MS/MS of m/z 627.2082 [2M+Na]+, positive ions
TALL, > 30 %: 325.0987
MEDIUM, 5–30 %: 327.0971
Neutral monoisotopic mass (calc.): 302.1089. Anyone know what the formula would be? C16H18N2O2S. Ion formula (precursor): C32H36N4NaO4S2+. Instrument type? Bruker timsTOF Pro 2. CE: 20/40/60 eV combined. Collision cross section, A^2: 242.2.
